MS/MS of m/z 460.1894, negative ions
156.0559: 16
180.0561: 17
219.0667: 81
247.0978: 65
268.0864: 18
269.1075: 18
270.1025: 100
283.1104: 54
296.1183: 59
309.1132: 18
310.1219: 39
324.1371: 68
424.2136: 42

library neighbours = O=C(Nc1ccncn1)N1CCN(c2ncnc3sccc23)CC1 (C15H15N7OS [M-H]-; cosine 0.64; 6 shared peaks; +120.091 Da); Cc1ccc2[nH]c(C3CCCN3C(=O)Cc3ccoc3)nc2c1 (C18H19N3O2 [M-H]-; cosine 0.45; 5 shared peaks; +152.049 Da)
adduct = [M+Cl]-
candidate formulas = C26H32FNOS (+2.7 ppm), C19H37Cl2N3O3 (-2.8 ppm), C26H27N5O (-3.7 ppm); 38 CHNOPSFCl formulas within 5 ppm
formula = C26H27N5O
fragments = 424.2136 C26H26N5O-, 296.1183 C20H14N3-, 269.1075 C19H13N2-, 247.0978 C15H11N4-, 219.0667 C13H7N4-
neutral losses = ClH (hydrogen chloride) to 424.2136
rdbe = 16
groups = tertiary amine, nitrile, benzene ring, pyridine, morpholine, imidazole
smiles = Cc1c(Cc2ccccc2)c(NCCN2CCOCC2)n2c(nc3ccccc32)c1C#N
instrument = Orbitrap ID-X
collision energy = NCE 60%
